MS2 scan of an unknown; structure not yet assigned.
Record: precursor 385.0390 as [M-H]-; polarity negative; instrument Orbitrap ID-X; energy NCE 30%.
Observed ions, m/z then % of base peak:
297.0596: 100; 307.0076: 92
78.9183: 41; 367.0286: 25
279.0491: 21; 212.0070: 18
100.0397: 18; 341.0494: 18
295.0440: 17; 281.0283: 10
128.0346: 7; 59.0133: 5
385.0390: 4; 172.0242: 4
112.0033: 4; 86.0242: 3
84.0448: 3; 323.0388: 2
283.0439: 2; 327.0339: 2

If [M-H]- is correct, the neutral compound is 385.0390 + 1.0073 = 386.0463 Da.
Elemental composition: C15H19BrN2O5, -3.8 ppm, RDBE 7.
The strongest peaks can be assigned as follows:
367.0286 C15H16BrN2O4-, loss of water (H2O)
341.0494 C14H18BrN2O3-, loss of carbon dioxide (CO2)
307.0076 C13H12BrN2O2-, loss of C2H6O3
297.0596 C13H18BrN2O-, loss of C2O4
295.0440 C13H16BrN2O-, loss of C2H2O4
279.0491 C13H16BrN2-, loss of C2H2O5
212.0070 C9H11BrN-, loss of C6H7NO5
100.0397 C4H6NO2-, loss of C11H12BrNO3
78.9183 Br-, loss of C15H18N2O5; bromide
Explained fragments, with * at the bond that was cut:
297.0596 *CN(C*)CC(=O)Nc1c(C)cc(C)c(Br)c1C
295.0440 *CN(C*)CC(=O)Nc1c(C)cc(C)c(Br)c1C
212.0070 *Nc1c(C)cc(C)c(Br)c1C
Any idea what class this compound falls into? Carboxylic acids and derivatives / Amino acids, peptides, and analogues
Hit: Mebrofenin, C15H19BrN2O5, Cc1cc(C)c(NC(=O)CN(CC(=O)O)CC(=O)O)c(C)c1Br
